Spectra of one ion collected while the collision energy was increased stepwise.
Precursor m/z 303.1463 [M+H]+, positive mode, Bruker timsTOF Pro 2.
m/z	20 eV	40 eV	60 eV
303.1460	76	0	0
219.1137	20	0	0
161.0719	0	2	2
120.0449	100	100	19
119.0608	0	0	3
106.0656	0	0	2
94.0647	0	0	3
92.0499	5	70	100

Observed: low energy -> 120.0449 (C7H6NO+) base peak; high energy -> 92.0499 (C6H6N+) base peak.
Based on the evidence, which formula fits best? C15H18N4O3
Please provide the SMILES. COC1CC(c2nc(C)no2)N(C(=O)c2ccc(C)nc2)C1
